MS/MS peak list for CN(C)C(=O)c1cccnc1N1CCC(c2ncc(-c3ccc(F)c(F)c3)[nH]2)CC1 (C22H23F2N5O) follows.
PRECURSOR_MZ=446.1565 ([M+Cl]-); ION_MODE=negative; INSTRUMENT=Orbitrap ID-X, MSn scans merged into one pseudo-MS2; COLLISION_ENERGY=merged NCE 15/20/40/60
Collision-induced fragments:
mz <- c(149.059, 162.067, 164.083, 218.066, 219.074, 233.090, 245.090, 410.180)
intensity <- c(10, 6, 14, 10, 7, 64, 8, 100)
